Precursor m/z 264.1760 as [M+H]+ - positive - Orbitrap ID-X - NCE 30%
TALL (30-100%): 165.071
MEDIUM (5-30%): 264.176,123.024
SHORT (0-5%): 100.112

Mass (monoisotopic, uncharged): 263.1685. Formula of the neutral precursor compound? C16H22FNO. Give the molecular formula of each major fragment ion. 165.071 C10H10FO+, 123.024 C7H4FO+. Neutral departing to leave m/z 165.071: C6H13N. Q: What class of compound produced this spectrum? Carbonyl compounds. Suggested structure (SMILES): CC1CCN(CCCC(=O)c2ccc(F)cc2)CC1. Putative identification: Melperone.
